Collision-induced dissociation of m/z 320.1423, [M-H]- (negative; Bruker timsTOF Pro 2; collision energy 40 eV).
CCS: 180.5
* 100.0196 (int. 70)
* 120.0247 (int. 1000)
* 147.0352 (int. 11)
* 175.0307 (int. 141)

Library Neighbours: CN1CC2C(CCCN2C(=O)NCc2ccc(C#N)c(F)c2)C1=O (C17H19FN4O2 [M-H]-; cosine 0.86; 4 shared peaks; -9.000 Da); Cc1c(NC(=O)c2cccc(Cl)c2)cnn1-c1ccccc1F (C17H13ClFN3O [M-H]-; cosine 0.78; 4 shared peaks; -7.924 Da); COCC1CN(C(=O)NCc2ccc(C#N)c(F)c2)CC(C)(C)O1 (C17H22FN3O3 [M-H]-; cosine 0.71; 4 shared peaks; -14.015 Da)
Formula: C16H20FN3O3
Fragments: 120.0247 C7H3FN-, 100.0196 C7H2N-
Rdbe: 8
Smiles: CCOCC1CN(C(=O)NCc2ccc(C#N)c(F)c2)CCO1
